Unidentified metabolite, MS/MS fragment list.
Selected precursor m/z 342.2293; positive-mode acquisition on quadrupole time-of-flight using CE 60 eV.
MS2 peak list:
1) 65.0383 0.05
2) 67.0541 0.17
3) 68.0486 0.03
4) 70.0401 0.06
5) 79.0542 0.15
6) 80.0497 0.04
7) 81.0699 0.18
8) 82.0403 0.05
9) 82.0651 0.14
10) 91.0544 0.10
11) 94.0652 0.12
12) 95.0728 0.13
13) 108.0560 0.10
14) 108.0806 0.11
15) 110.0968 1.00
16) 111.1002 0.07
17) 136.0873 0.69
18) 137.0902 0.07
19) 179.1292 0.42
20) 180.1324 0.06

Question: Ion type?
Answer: [M+H]+
Question: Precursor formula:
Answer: C19H28N5O+
Question: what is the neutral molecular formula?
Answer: C19H27N5O
Question: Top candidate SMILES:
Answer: O=C(CN1CCCC(Cn2cncn2)C1)NCCCc1ccccc1
